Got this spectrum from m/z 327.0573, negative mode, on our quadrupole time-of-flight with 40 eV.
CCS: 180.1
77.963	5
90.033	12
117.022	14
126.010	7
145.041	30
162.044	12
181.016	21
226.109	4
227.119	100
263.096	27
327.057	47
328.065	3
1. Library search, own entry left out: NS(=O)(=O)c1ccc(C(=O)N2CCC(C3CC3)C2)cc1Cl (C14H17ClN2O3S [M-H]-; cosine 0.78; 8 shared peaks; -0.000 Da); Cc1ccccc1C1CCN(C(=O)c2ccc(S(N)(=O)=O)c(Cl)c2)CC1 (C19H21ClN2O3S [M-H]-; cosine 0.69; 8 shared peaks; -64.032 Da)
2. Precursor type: [M-H]-
3. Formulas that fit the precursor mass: C14H17ClN2O3S (-0.8 ppm), C16H18Cl2O3 (+3.9 ppm), C20H12N2OS (-7.5 ppm); 92 CHNOPSFCl formulas within 10 ppm
4. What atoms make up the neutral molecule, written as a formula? C14H17ClN2O3S
5. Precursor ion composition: C14H16ClN2O3S-
6. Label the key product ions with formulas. 126.010 C6H5ClN-, 90.033 C6H4N-
7. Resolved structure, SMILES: NS(=O)(=O)c1ccc(C(=O)N2CC3CCCCC32)c(Cl)c1
